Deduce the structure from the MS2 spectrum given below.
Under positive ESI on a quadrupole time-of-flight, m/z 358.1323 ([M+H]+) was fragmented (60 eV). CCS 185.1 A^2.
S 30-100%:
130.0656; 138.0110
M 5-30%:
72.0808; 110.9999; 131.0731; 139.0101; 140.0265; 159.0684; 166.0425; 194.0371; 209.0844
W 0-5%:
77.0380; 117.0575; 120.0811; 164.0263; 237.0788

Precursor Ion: C19H21ClN3O2+
Formula: C19H20ClN3O2
Groups: amide, lactam, tertiary amine, benzene ring, aryl chloride
Smiles: CN(CC(=O)Nc1ccccc1)C1CCN(c2ccccc2Cl)C1=O
